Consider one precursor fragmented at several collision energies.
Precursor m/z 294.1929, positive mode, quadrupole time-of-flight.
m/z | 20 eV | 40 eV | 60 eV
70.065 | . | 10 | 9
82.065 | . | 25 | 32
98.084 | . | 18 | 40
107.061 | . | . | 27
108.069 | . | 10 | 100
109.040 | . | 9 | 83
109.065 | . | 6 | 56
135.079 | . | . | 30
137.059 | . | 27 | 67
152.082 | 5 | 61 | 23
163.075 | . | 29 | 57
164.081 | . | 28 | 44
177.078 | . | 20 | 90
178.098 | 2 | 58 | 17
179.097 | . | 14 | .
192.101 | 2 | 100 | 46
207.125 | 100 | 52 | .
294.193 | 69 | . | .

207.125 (C10H15N4O+) is most intense at low collision energy but is overtaken by 108.069 (C6H8N2+) at high collision energy.
{"adduct": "[M+H]+", "formula": "C14H23N5O2", "smiles": "CCCNC(=O)CN1CCN(c2cncc(OC)n2)CC1"}
